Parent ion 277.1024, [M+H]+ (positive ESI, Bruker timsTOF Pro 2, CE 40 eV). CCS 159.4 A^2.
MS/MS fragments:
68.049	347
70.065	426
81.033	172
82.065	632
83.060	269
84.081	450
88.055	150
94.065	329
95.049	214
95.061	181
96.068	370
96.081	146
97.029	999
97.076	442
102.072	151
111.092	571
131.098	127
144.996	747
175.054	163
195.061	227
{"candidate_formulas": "C19H13FO (+0.3 ppm), C11H15ClF2N4 (-0.8 ppm), C11H17FN2O3S (+2.7 ppm), C11H20N2O2S2 (-5.4 ppm), C14H16N2O2S (+6.8 ppm); 35 CHNOPSFCl formulas within 10 ppm", "formula": "C11H17FN2O3S", "groups": "secondary amine; sulfonamide; furan", "smiles": "Cc1ccc(S(=O)(=O)N2CCNCC(C)(F)C2)o1"}
